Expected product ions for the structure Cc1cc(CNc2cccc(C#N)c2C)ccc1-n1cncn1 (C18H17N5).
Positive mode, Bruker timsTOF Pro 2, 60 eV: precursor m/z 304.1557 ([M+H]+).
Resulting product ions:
short	78.0469
medium	91.0547 [C7H7+],103.0548 [C8H7+],118.0640 [C8H8N+],119.0730 [C8H9N+]
tall	131.0609 [C8H7N2+],145.0764 [C9H9N2+]
CCS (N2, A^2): 173.5
